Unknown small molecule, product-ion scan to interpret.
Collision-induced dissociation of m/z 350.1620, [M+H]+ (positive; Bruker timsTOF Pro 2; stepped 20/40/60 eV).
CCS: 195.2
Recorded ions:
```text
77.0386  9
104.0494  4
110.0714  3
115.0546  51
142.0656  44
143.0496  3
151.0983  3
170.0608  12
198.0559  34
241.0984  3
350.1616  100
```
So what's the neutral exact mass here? 349.1539. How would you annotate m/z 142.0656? C10H8N+. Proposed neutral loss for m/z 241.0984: C5H7N3. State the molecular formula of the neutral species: C19H19N5O2. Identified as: 4-{3-ethyl-5H,6H,7H,8H-[1,2,4]triazolo[4,3-a]pyrazine-7-carbonyl}-2-phenoxypyridine. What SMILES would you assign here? CCc1nnc2n1CCN(C(=O)c1ccnc(Oc3ccccc3)c1)C2.
